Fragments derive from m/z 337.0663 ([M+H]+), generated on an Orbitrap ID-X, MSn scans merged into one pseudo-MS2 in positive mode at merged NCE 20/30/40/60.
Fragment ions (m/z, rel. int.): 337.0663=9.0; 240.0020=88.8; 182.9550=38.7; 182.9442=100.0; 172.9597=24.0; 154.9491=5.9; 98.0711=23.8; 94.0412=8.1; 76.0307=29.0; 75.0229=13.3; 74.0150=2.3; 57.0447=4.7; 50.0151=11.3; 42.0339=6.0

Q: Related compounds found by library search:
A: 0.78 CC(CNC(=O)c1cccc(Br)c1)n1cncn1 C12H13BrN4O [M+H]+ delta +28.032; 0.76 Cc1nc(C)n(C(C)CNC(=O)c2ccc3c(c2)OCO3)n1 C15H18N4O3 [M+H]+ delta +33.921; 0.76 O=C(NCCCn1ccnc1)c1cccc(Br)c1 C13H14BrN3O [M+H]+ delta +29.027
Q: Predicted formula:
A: C14H17BrN4O
Q: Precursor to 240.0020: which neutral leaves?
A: C4H7N3
Q: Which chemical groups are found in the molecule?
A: amide; benzene ring; aryl bromide
Q: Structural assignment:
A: Cc1nc(C)n(C(C)CNC(=O)c2cccc(Br)c2)n1
